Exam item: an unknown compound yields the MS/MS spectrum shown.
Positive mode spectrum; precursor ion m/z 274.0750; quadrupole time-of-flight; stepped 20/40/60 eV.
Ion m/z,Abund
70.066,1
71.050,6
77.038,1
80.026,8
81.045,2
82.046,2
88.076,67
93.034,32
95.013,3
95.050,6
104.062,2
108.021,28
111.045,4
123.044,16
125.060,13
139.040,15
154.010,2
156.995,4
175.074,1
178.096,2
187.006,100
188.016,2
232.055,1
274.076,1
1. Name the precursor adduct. [M+H]+
2. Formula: C11H15NO5S
3. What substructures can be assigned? phenol; methoxy; sulfonamide; benzene ring
4. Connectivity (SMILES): COc1cccc(O)c1S(=O)(=O)NC1CCOC1
